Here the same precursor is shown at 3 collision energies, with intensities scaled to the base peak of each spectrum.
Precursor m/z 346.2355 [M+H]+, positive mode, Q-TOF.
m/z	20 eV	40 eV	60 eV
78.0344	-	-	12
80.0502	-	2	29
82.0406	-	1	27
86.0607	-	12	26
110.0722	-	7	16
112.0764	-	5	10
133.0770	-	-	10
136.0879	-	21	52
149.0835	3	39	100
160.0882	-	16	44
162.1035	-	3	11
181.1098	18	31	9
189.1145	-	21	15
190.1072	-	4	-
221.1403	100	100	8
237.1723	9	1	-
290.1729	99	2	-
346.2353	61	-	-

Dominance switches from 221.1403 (C11H17N4O+) to 149.0835 (C7H9N4+) across the collision energy range.
1. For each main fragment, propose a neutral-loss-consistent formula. 290.1729 C13H20N7O+; 221.1403 C11H17N4O+; 189.1145 C10H13N4+; 181.1098 C8H13N4O+; 162.1035 C9H12N3+; 160.0882 C9H10N3+; 149.0835 C7H9N4+; 136.0879 C7H10N3+
2. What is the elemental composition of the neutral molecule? C17H27N7O
3. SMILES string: COC1CC(c2nc(C3CC3)n[nH]2)N(Cc2ncnn2C(C)(C)C)C1
